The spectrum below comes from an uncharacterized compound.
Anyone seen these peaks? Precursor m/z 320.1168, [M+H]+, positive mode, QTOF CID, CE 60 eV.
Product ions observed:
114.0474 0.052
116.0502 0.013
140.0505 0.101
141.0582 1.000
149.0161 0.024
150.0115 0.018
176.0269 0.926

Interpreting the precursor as [M+H]+ gives M = 320.1168 - 1.0073, i.e. 319.1095 Da.
Elemental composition C16H18ClN3O2 (+2.4 ppm, RDBE 9), picked from 54 formulas within 10 ppm.
Reading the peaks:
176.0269 C10H7ClN+, loss of C6H12N2O2
141.0582 C10H7N+, loss of C6H12ClN2O2
140.0505 C10H6N+, loss of C6H13ClN2O2
Which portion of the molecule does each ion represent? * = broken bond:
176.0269 *Cc1cc(Cl)cc2cccnc12
141.0582 *Cc1cc(*)cc2cccnc12
140.0505 *Cc1cc(*)cc2cccnc12
Structure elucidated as COC1CC(C(N)=O)N(Cc2cc(Cl)cc3cccnc23)C1; its formula is C16H18ClN3O2.
